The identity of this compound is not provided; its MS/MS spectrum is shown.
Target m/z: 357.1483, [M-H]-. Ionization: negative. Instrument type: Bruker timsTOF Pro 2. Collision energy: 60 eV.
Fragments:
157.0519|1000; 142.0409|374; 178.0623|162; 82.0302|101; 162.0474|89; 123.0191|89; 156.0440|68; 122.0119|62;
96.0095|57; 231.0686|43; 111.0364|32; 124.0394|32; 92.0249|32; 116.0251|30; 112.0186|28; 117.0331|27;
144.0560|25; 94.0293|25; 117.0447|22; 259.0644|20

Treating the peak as [M-H]- leaves a neutral of 357.1483 + 1.0073 = 358.1556 Da.
Elemental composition C17H19FN6O2 (+0.6 ppm, RDBE 11), picked from 72 formulas within 10 ppm.
Peak-by-peak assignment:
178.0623 C8H8N3O2-, loss of C9H10FN3
162.0474 C8H5FN3-, loss of C9H13N3O2
157.0519 C8H5N4-, loss of C9H13FN2O2
142.0409 C8H4N3-, loss of C9H14FN3O2
123.0191 C5H3N2O2-, loss of C12H15FN4
96.0095 C4H2NO2-, loss of C13H16FN5
82.0302 C4H4NO-, loss of C13H14FN5O
Which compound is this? N-[1-(3-fluoropyridin-2-yl)-1H-pyrazol-3-yl]-1-(1-methylazetidin-3-yl)-5-oxopyrrolidine-3-carboxamide, C17H19FN6O2, SMILES n1(-c2ncccc2F)ccc(NC(=O)C2CC(=O)N(C3CN(C)C3)C2)n1.
Any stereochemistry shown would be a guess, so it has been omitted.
